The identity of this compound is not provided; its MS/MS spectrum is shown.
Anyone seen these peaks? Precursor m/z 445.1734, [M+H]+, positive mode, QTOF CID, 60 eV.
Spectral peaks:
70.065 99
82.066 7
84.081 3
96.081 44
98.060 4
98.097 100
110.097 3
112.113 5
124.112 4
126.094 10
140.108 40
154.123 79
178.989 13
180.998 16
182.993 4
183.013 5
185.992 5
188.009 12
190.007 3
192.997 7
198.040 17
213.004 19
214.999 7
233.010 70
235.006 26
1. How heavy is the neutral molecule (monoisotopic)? 444.1652
2. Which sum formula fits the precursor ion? C19H25ClF3N6O+
3. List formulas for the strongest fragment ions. 154.123 C9H16NO+; 98.097 C6H12N+; 70.065 C4H8N+
4. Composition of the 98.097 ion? C6H12N+
5. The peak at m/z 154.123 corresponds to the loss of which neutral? C10H9ClF3N5
6. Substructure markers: 84.081 = tetrahydropyridinium (piperidine type)
7. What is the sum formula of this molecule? C19H24ClF3N6O
8. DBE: 9
9. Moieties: tertiary amine, benzene ring, piperidine, morpholine, trifluoromethyl, aryl chloride
10. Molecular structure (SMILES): CC1COCCN1C1CCN(Cc2nnnn2-c2ccc(Cl)cc2C(F)(F)F)CC1
